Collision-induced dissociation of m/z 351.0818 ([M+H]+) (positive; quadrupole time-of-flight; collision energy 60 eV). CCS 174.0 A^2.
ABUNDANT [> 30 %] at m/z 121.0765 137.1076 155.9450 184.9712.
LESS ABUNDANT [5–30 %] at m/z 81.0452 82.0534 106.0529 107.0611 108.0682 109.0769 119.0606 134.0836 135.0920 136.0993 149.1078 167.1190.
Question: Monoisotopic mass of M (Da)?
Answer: 350.0742
Question: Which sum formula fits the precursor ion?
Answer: C15H20BrN4O+
Question: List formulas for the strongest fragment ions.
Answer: 184.9712 C6H6BrN2+, 155.9450 C5H3BrN+, 137.1076 C8H13N2+, 136.0993 C8H12N2+, 121.0765 C7H9N2+
Question: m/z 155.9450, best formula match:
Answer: C5H3BrN+
Question: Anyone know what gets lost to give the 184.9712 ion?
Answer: C9H14N2O
Question: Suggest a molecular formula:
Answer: C15H19BrN4O
Question: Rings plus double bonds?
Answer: 8
Question: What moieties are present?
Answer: aniline nitrogen, pyridine, imidazole, aryl bromide
Question: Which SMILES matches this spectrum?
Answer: CCn1ccnc1C1OCCC1CNc1cncc(Br)c1
Question: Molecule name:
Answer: 5-bromo-N-{[(2R,3S)-2-(1-ethyl-1H-imidazol-2-yl)oxolan-3-yl]methyl}pyridin-3-amine
